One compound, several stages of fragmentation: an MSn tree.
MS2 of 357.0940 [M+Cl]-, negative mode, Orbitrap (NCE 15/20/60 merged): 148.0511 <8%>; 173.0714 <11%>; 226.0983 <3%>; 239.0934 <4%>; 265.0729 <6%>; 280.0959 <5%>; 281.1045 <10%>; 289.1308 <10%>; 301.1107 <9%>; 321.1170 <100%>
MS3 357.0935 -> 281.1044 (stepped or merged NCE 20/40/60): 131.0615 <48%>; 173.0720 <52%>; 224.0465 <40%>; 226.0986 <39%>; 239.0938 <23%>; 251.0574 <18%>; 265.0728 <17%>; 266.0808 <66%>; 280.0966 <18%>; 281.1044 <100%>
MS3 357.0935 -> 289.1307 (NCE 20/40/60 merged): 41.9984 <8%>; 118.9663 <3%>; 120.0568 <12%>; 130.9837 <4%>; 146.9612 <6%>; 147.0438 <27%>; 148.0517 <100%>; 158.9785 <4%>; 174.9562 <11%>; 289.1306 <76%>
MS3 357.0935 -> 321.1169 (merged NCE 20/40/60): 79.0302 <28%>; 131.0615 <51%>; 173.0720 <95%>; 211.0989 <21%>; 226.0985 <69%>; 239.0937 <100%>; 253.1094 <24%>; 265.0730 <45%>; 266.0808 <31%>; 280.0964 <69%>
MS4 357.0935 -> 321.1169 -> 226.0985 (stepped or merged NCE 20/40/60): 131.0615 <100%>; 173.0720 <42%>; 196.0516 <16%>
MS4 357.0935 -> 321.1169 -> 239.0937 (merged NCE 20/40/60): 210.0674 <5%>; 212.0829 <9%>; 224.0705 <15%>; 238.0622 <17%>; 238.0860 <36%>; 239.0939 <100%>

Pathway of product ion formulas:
C15H16ClF2N4O2- -(ClF2H3)-> C15H13N4O2-
C15H16ClF2N4O2- -(ClH)-> C15H15F2N4O2- -(C2H3F2NO)-> C13H12N3O-
C15H16ClF2N4O2- -(ClH)-> C15H15F2N4O2- -(C2H4F2O)-> C13H11N4O-
{"formula": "C15H16F2N4O2", "smiles": "CC(=O)Nc1cc(C(=O)Nc2cnn(C)c2C(F)F)ccc1C", "name": "N-[5-(difluoromethyl)-1-methyl-1H-pyrazol-4-yl]-3-acetamido-4-methylbenzamide"}
